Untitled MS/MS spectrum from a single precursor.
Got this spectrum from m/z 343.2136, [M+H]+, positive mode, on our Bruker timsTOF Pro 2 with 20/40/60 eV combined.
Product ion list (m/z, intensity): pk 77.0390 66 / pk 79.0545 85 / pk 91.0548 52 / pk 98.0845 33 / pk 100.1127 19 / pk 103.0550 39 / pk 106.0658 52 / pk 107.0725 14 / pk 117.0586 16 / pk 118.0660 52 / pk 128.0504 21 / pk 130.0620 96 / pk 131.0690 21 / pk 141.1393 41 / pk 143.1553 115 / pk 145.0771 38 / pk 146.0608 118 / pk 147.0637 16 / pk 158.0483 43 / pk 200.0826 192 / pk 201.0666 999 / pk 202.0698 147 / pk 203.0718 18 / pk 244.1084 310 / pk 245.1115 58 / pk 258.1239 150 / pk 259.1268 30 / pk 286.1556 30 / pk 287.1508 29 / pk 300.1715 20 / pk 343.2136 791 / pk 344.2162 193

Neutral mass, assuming [M+H]+: 343.2136 - 1.0073 = 342.2063 Da.
Mass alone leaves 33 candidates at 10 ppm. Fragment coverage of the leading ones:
C19H26N4O2 +2.2 ppm, 66%
C11H30N6O4S +4.1 ppm, 62%
C14H27ClN8 +4.7 ppm, 67%
C19H26N4O2 and C14H27ClN8 tie on the fragments. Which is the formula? C19H26N4O2 (+2.2 ppm, RDBE 9).
Product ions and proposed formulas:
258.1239 C14H16N3O2+, loss of C5H11N
244.1084 C13H14N3O2+, loss of C6H13N
201.0666 C11H9N2O2+, loss of C8H18N2
200.0826 C11H10N3O+, loss of C8H17NO
143.1553 C8H19N2+, loss of C11H8N2O2
106.0658 C7H8N+, loss of C12H19N3O2
91.0548 C7H7+, loss of C12H20N4O2
79.0545 C6H7+, loss of C13H20N4O2
77.0390 C6H5+, loss of C13H22N4O2; phenyl
Fragmentation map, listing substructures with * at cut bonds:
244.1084 *CCN(*)C(=O)c1cc(=O)n(-c2ccc(C)cc2)[nH]1
201.0666 *C(=O)c1cc(=O)n(-c2ccc(C)cc2)[nH]1
143.1553 *N1CCN(C)CC1C(C)C
91.0548 *c1ccc(C)cc1
With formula C19H26N4O2, the structure that explains the spectrum is Cc1ccc(-n2[nH]c(C(=O)N3CCN(C)CC3C(C)C)cc2=O)cc1.
